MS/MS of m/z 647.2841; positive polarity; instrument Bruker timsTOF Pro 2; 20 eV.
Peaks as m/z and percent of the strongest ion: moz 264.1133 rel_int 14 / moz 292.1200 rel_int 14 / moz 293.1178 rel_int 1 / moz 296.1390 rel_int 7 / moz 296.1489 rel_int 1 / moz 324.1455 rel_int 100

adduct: [2M+H]+
neutral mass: 323.1382
formula: C17H17N5O2
fragments: 324.1455 C17H18N5O2+, 292.1200 C16H14N5O+
smiles: COCc1cccc(C(=O)Nc2ccc(C)c(-n3cnnn3)c2)c1
name: 3-(methoxymethyl)-N-[4-methyl-3-(1H-1,2,3,4-tetrazol-1-yl)phenyl]benzamide
